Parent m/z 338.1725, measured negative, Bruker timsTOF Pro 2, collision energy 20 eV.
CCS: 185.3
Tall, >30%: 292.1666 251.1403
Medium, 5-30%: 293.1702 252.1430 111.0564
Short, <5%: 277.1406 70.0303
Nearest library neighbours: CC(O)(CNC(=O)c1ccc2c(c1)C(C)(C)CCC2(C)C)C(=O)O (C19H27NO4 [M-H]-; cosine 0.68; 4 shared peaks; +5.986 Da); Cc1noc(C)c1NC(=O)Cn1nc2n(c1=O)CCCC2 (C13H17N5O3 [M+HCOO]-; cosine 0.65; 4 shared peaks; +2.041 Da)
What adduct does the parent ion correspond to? [M+HCOO]-
neutral_monoisotopic_mass: 293.1739
Formulas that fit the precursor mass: C15H23N3O3 (+1.2 ppm), C10H24ClN7O (+4.1 ppm), C15H26ClF2N (+7.2 ppm), C13H20FN7 (-7.2 ppm); 13 CHNOPSFCl formulas within 10 ppm
Deduce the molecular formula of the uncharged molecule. C15H23N3O3
Which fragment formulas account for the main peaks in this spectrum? 292.1666 C15H22N3O3-; 251.1403 C13H19N2O3-; 111.0564 C5H7N2O-
Which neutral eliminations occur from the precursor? CH2O2 (formic acid from the adduct) to 292.1666
Resolved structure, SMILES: Cc1noc(C)c1NC(=O)NC1CCOC2(CCCC2)C1
